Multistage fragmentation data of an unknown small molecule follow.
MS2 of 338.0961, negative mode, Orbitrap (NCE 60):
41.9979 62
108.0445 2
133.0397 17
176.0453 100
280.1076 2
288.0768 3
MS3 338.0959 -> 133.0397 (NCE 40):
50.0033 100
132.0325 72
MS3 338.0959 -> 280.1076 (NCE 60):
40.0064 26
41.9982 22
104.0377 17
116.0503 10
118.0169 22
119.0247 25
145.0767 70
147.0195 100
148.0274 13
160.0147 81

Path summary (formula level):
C18H16N3O2S- -(C11H11NOS)-> C7H5N2O-
C18H16N3O2S- -(C2H2S)-> C16H14N3O2-
Adduct	[M-H]-
Formula	C18H17N3O2S
Smiles	Cc1ccc(-c2nc(NC(=O)c3ccc(=O)n(C)c3)sc2C)cc1
